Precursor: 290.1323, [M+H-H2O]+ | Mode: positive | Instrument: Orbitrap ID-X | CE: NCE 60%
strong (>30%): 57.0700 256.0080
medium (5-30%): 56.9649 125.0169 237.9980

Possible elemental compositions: C15H21N3O2S (+0.5 ppm), C8H21N9S2 (-1.8 ppm), C12H22FN3O3S (-3.3 ppm), C10H21F4N3OS (+4.7 ppm), C13H26NO3PS (-4.9 ppm); 15 CHNOPSFCl formulas within 5 ppm. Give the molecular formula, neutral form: C15H21N3O2S.
